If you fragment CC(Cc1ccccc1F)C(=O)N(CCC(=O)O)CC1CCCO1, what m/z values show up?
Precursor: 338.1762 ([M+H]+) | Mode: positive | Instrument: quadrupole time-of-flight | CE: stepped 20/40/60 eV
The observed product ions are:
over 30%: 109.045, 174.113, 338.176 | 5 to 30%: 114.092, 137.077, 320.166 | up to 5%: 70.066, 83.030, 85.065, 156.103
